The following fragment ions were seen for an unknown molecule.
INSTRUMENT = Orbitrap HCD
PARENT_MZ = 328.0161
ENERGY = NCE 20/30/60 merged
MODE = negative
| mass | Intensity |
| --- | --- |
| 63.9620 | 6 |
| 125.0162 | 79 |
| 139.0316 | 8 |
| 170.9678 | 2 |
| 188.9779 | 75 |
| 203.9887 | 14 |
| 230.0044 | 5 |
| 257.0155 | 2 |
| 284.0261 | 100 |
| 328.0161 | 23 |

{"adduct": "[M-H]-", "formula": "C12H12ClN3O4S", "groups": "carboxylic acid, aniline nitrogen, sulfonamide, benzene ring, pyrazole, aryl chloride", "smiles": "Cc1cc(Cl)ccc1S(=O)(=O)Nc1cnn(CC(=O)O)c1"}
